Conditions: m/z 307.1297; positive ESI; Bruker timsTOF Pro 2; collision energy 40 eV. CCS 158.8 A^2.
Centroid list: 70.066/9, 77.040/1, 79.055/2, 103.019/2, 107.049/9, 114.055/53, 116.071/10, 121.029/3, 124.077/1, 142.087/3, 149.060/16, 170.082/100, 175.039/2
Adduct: [M+H]+
Neutral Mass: 306.1216
Precursor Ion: C15H19N2O5+
Fragments: 170.082 C8H12NO3+, 149.060 C9H9O2+, 116.071 C5H10NO2+, 114.055 C5H8NO2+, 107.049 C7H7O+, 70.066 C4H8N+
Diagnostic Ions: 70.066 = pyrrolinium (proline/pyrrolidine immonium)
Formula: C15H18N2O5
Rdbe: 8
Groups: carboxylic acid; amide; benzene ring; pyrrolidine
Smiles: NC(=O)c1ccc(OCCC(=O)N2CCCC2C(=O)O)cc1
Name: (2R)-1-[3-(4-carbamoylphenoxy)propanoyl]pyrrolidine-2-carboxylic acid
